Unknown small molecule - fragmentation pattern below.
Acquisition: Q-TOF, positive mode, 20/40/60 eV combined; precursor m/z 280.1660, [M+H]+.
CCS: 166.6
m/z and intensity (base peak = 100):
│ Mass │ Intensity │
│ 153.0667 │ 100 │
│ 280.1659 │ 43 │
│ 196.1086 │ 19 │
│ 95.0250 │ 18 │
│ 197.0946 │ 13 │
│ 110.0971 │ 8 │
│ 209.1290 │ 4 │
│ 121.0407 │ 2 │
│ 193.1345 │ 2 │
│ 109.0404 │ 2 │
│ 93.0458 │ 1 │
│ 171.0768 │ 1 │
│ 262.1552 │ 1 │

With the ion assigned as [M+H]+, the free molecule has mass 280.1660 - 1.0073 = 279.1587.
Considering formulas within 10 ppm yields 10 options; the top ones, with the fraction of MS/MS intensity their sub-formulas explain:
C14H21N3O3 +1.5 ppm, 100%
C12H23F2N3S +2.3 ppm, 24%
C12H26NO4P -4.4 ppm, 98%
C9H22ClN7O +4.6 ppm, 87%
C13H26ClNO3 -5.0 ppm, 81%
Parsimony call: C14H21N3O3 (+1.5 ppm, RDBE 6) beats C12H26NO4P, which covers the fragments equally but needs more heteroatom kinds.
Formulas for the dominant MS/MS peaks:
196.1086 C9H14N3O2+, loss of C5H8O
153.0667 C7H9N2O2+, loss of C7H13NO
110.0971 C7H12N+, loss of C7H10N2O3
95.0250 C4H3N2O+, loss of C10H19NO2
Observed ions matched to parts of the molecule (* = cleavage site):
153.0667 *C(=O)c1ccn(CCOC)n1
95.0250 *C(=O)c1ccn(*)n1
Candidate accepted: COCCn1ccc(C(=O)N2CCOC(C3CC3)C2)n1, C14H21N3O3.
